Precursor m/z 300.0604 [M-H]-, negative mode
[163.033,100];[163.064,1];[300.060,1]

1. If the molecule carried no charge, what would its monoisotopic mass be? 301.0685
2. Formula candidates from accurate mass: C13H14F2NO3P (-0.9 ppm), C11H21Cl2NO2S (+2.2 ppm), C15H12FN3OS (-2.8 ppm), C16H13FNO2P (+2.9 ppm), C10H15N5O2S2 (+3.2 ppm); 25 CHNOPSFCl formulas within 5 ppm
3. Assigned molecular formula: C15H12FN3OS
4. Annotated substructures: urea; benzene ring; thiazole; aryl fluoride
5. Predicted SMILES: Cc1ccc2nc(NC(=O)Nc3ccc(F)cc3)sc2c1
6. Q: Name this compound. 1-(4-fluorophenyl)-3-(6-methyl-1,3-benzothiazol-2-yl)urea
7. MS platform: Orbitrap ID-X
8. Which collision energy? 20% (normalized)
